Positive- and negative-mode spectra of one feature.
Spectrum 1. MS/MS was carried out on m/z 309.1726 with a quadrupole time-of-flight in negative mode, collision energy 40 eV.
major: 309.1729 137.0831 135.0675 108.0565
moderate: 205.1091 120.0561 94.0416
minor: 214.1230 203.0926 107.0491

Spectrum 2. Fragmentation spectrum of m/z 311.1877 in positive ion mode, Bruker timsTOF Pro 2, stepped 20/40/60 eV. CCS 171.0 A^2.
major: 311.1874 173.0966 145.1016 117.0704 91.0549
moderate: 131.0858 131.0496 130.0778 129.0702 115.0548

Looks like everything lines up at 310.1799 from 309.1726 as [M-H]-, 310.1804 from 311.1877 as [M+H]+ neutral.
{"formula": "C18H22N4O", "fragments": "from the [M+H]+ precursor, 173.0966 C12H13O+, 145.1016 C11H13+, 131.0496 C9H7O+, 117.0704 C9H9+, 91.0549 C7H7+", "smiles": "O=C(N1CCC(c2nnc[nH]2)C1)C1(CCc2ccccc2)CC1", "name": "3-{1-[1-(2-phenylethyl)cyclopropanecarbonyl]pyrrolidin-3-yl}-4H-1,2,4-triazole"}
